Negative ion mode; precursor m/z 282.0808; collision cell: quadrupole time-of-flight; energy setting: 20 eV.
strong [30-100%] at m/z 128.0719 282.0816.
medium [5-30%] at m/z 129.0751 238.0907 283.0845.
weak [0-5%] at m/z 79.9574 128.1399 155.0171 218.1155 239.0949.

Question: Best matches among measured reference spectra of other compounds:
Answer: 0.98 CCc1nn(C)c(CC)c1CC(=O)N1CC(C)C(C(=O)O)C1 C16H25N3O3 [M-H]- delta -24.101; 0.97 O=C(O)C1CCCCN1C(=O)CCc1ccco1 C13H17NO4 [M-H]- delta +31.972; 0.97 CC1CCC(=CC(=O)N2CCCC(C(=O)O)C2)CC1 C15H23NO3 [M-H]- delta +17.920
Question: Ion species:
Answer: [M-H]-
Question: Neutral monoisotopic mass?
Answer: 283.0878
Question: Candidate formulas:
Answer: C11H11F2N5O2 (0.0 ppm), C13H17NO4S (+0.9 ppm), C10H16ClF2N3O2 (-6.5 ppm); 28 CHNOPSFCl formulas within 10 ppm
Question: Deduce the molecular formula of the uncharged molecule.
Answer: C13H17NO4S
Question: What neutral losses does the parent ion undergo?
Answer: CO2 (carbon dioxide) to 238.0907
Question: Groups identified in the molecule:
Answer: carboxylic acid; sulfonamide; benzene ring; piperidine
Question: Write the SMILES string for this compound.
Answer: O=C(O)C1CCN(S(=O)(=O)Cc2ccccc2)CC1
Question: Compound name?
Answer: 1-phenylmethanesulfonylpiperidine-4-carboxylic acid
